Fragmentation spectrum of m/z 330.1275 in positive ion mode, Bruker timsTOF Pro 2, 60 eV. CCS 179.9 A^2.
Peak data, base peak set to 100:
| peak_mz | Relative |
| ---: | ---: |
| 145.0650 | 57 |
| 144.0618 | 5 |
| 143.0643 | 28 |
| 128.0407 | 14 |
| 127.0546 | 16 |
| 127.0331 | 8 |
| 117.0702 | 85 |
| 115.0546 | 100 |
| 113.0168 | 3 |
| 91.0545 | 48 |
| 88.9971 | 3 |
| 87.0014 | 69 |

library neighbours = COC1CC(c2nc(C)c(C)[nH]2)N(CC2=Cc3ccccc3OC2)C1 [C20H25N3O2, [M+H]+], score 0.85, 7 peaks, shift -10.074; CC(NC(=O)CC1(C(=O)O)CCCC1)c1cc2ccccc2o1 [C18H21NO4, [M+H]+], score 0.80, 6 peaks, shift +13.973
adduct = [M+H]+
neutral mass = 329.1198
formula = C17H19N3O2S
fragments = 117.0702 C9H9+; 115.0546 C9H7+; 87.0014 C2H3N2S+
smiles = CC(NC(=O)c1snnc1C(C)(C)C)c1cc2ccccc2o1
name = N-[1-(1-benzofuran-2-yl)ethyl]-4-tert-butyl-1,2,3-thiadiazole-5-carboxamide
